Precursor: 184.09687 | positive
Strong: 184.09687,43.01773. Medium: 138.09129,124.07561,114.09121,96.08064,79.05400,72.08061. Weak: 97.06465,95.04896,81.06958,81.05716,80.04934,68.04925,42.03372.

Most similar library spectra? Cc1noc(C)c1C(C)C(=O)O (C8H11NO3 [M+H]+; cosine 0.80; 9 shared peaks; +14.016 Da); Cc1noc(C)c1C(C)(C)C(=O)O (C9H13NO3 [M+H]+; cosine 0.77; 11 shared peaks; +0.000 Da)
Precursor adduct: [M+H]+
Mass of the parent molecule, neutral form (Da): 183.0895
Formula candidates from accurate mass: C9H13NO3 (+0.3 ppm), C7H15F2NS (+1.5 ppm), C4H14ClN5O (+4.9 ppm)
Anyone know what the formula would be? C9H13NO3
Major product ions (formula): 138.09129 C8H12NO+, 124.07561 C7H10NO+, 96.08064 C6H10N+, 80.04934 C5H6N+, 43.01773 C2H3O+
Observed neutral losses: CH2O2 (formic acid (or H2O + CO)) to 138.09129
Best-matching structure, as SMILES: CCC(C(=O)O)c1c(C)noc1C
Instrument: Orbitrap ID-X, MSn scans merged into one pseudo-MS2
CE: NCE 20/30/40/60 merged
